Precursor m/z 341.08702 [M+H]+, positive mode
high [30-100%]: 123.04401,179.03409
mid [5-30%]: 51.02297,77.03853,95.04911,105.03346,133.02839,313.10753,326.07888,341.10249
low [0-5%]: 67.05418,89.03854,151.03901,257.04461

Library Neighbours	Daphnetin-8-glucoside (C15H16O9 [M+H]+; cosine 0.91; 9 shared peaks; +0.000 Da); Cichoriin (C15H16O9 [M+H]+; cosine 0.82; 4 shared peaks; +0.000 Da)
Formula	C15H16O9
Precursor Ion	C15H17O9+
Np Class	Shikimates and Phenylpropanoids; Coumarins
Smiles	O=c1ccc2cc(OC3OC(CO)C(O)C(O)C3O)c(O)cc2o1
Name	Esculin
Instrument	Orbitrap ID-X, MSn scans merged into one pseudo-MS2
Collision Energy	NCE 20/30/40/60 merged
